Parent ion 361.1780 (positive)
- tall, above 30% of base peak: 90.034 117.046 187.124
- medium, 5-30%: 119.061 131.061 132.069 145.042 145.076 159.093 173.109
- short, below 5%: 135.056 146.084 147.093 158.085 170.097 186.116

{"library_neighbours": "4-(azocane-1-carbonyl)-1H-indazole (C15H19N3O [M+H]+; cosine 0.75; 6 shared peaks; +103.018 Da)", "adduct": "[M+H]+", "formula": "C20H20N6O", "smiles": "c1ccc2c(c1)N(C(=O)c1cccc(-n3cnnn3)c1)CC1CCCCN21", "instrument": "Bruker timsTOF Pro 2", "collision_energy": "60 eV", "ccs": "185.8"}
